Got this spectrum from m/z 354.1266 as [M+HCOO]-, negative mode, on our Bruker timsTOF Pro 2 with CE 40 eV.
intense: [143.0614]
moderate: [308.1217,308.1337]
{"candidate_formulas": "C12H21ClF5N (+0.4 ppm), C18H16FN3O (+2.1 ppm), C15H20FN3OS (-8.8 ppm), C9H19F4N3O4 (-9.0 ppm); 33 CHNOPSFCl formulas within 10 ppm", "formula": "C18H16FN3O", "fragments": "308.1217 C18H15FN3O-; 143.0614 C9H7N2-", "smiles": "c1cn(-c2ccc(C(=O)NCc3ccc(F)c(C)c3)cc2)cn1"}
